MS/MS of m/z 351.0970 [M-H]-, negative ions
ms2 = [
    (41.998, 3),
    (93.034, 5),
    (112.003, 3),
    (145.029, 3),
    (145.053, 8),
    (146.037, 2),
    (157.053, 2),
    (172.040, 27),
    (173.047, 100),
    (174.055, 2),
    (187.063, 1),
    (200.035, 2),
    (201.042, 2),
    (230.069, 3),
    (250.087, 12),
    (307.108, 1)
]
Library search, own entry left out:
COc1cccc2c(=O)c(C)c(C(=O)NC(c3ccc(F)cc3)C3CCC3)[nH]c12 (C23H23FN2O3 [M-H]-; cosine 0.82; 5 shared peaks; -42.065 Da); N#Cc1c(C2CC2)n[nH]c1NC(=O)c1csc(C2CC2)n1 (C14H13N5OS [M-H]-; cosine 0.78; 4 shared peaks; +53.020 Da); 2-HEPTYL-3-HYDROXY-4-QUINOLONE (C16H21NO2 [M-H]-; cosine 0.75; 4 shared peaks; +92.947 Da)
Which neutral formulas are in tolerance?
C13H14F2N8S (+3.6 ppm), C13H19F6O2P (+4.5 ppm), C19H16N2O5 (-4.7 ppm), C15H12F4N6 (-4.8 ppm), C10H18FN6O5P (-5.0 ppm); 54 CHNOPSFCl formulas within 5 ppm
Which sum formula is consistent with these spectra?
C19H16N2O5
Write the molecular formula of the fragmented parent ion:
C19H15N2O5-
Fragment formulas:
250.087 C16H12NO2-; 173.047 C10H7NO2-; 172.040 C10H6NO2-
Please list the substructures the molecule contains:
carboxylic acid, amide, benzene ring, pyridine
Structural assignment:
Cc1nc(C(=O)NCC(=O)O)c(O)c2ccc(Oc3ccccc3)cc12
Exam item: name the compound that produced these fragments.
Roxadustat
Instrument:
Orbitrap ID-X
Collision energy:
60% (normalized)
